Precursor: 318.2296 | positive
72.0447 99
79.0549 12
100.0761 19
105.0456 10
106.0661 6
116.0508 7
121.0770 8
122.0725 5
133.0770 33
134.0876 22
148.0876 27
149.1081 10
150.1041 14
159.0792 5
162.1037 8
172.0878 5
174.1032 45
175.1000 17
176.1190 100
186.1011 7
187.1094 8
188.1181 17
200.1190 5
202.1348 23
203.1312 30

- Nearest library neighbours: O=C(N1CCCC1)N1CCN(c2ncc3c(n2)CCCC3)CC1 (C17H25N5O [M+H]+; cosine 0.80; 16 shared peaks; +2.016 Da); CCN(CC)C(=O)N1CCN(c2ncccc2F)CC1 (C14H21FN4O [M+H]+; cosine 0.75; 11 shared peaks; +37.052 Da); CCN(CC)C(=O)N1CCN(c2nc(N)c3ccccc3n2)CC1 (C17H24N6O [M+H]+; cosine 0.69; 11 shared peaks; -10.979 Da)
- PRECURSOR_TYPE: [M+H]+
- Neutral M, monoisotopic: 317.2216
- Possible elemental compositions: C17H27N5O (+2.4 ppm), C15H32N3O2P (-2.8 ppm), C12H27F4N5 (+6.5 ppm), C14H31N5OS (-8.2 ppm); 8 CHNOPSFCl formulas within 10 ppm
- Anyone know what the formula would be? C17H27N5O
- Main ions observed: 203.1312 C11H15N4+; 176.1190 C10H14N3+; 174.1032 C10H12N3+; 133.0770 C8H9N2+; 72.0447 C3H6NO+
- how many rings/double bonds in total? 7
- Notes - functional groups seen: urea; piperazine; pyrimidine
- Any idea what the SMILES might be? c1(N2CCN(C(=O)N(CC)CC)CC2)ncc2c(n1)CCCC2
- Which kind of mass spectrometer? Bruker timsTOF Pro 2
- Which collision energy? 60 eV
- CCS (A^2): 171.6
